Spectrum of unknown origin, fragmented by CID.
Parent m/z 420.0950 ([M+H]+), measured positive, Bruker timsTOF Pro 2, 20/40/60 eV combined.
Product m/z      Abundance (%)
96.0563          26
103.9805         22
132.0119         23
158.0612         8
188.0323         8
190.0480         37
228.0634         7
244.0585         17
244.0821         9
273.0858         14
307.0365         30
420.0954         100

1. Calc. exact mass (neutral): 419.0875
2. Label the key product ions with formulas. 307.0365 C11H10F3N2O3S+, 190.0480 C8H7F3NO+, 103.9805 C2H2NO2S+
3. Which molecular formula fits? C15H16F3N5O4S
4. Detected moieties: lactam; sulfonamide; benzene ring; trifluoromethyl
5. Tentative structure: CCn1nncc1S(=O)(=O)NC1CCN(c2cccc(OC(F)(F)F)c2)C1=O
6. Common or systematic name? 1-ethyl-N-{2-oxo-1-[3-(trifluoromethoxy)phenyl]pyrrolidin-3-yl}-1H-1,2,3-triazole-5-sulfonamide
